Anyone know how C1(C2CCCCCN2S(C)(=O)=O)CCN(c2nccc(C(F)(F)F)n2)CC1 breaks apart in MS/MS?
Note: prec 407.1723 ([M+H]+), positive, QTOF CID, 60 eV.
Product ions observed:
{"mz": [176.0436, 156.0372, 190.0596, 202.0591, 129.0263, 147.0169, 174.0277, 102.0150, 228.0747, 98.0967, 216.0741, 149.0326],
 "intensity": [100, 20, 15, 13, 11, 9, 7, 6, 5, 4, 3, 2],
 "assignment": ["C6H5F3N3+", "C6H4F2N3+", "C7H7F3N3+", "C8H7F3N3+", "C5H3F2N2+", "C5H2F3N2+", "C6H3F3N3+", "", "C10H9F3N3+", "C6H12N+", "C9H9F3N3+", "C5H4F3N2+"]}
Collision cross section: 184.6
